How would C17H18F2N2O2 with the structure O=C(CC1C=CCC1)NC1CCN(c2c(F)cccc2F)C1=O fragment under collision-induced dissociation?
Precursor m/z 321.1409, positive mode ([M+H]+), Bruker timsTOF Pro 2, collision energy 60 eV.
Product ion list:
142.047	100	C7H6F2N+
140.031	16	C7H4F2N+
95.030	12	C6H4F+
102.034	4	C7H4N+
120.025	3
122.041	2
